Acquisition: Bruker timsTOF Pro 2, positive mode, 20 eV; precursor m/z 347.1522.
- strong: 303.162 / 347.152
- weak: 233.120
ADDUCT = [M+H]+
CANDIDATE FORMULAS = C17H19FN4O3 (+2.3 ppm), C12H25F2N2O5P (-5.8 ppm), C14H23FN4O3S (-7.4 ppm), C12H17F3N8O (-8.1 ppm); 69 CHNOPSFCl formulas within 10 ppm
FORMULA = C17H19FN4O3
GROUPS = carboxylic acid, amide, benzene ring, aryl fluoride
SMILES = CC(C)(C(=O)O)C(=O)N1CCn2c(Cc3ccccc3F)nnc2C1
